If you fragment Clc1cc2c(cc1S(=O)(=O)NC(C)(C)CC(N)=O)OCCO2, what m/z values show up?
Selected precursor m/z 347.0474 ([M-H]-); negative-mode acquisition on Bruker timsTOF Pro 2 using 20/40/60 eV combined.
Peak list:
peak	Ion m/z	Relative
1	119.014	46
2	154.991	194
3	155.987	30
4	183.022	39
5	224.003	27
6	247.979	132
7	288.010	568
8	347.047	1000
